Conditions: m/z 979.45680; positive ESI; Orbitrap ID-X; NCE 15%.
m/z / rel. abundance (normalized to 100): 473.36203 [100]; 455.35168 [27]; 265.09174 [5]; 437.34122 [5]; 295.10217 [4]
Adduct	[M+H]+
Formula	C46H74O20S
Np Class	Terpenoids; Triterpenoids; Dammarane and Protostane triterpenoids
Smiles	CC(C)=CC1COC23CC4(CO2)C(CCC2C5(C)CCC(OC6OCC(O)C(OC7OC(COS(=O)(=O)O)C(O)C(O)C7O)C6OC6OC(CO)C(O)C6O)C(C)(C)C5CCC24C)C3C1(C)O
Name	Bacopaside I
